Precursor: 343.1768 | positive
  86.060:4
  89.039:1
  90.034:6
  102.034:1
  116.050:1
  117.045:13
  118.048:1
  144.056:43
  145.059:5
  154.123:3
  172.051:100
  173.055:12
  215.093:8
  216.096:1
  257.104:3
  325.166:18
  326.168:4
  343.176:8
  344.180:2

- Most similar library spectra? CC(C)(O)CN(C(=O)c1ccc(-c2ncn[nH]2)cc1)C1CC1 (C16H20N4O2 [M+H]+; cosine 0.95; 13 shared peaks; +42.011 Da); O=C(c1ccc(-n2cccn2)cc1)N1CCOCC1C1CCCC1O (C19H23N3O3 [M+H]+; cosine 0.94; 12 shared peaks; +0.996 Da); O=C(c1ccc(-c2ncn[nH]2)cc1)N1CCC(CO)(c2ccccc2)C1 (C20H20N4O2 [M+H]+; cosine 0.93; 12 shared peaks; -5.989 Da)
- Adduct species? [M+H]+
- Mass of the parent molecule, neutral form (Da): 342.1692
- What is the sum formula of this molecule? C18H22N4O3
- Which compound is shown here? 2-{4-[4-(1H-1,2,4-triazol-5-yl)benzoyl]morpholin-3-yl}cyclopentan-1-ol
- In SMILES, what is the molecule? O=C(c1ccc(-c2ncn[nH]2)cc1)N1CCOCC1C1CCCC1O
- Instrument: Bruker timsTOF Pro 2
- Energy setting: 20/40/60 eV combined
- CCS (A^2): 183.0
